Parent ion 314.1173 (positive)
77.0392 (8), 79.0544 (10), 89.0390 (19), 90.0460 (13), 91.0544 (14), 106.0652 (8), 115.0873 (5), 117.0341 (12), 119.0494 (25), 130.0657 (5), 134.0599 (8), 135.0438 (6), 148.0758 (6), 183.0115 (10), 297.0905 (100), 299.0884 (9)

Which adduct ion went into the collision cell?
[M+H]+
Formulas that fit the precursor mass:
C13H16F5NO2 (-0.3 ppm), C13H19N3O4S (+1.3 ppm), C12H21ClFNO5 (+2.5 ppm), C9H19N3O9 (-6.7 ppm), C11H22ClFN3O2P (-7.0 ppm); 47 CHNOPSFCl formulas within 10 ppm
Molecular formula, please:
C13H19N3O4S
List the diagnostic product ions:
77.0392 = phenyl
Compound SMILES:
CCN(CC(=O)NC)S(=O)(=O)c1ccc(C)c(C(N)=O)c1
MS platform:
Bruker timsTOF Pro 2
Which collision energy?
stepped 20/40/60 eV
Collision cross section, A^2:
166.0
